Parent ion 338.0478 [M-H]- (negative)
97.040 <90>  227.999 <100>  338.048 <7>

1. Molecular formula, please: C15H15Cl2N3O2
2. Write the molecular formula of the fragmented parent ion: C15H14Cl2N3O2-
3. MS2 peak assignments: 227.999 C10H8Cl2NO-; 97.040 C4H5N2O-
4. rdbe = 9
5. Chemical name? 2-(2,3-dichlorophenyl)-N-[2-(3-methyl-1,2,4-oxadiazol-5-yl)ethyl]cyclopropane-1-carboxamide
6. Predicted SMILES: Cc1noc(CCNC(=O)C2CC2c2cccc(Cl)c2Cl)n1
7. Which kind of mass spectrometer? Bruker timsTOF Pro 2
8. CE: 20/40/60 eV combined
9. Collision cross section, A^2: 185.7
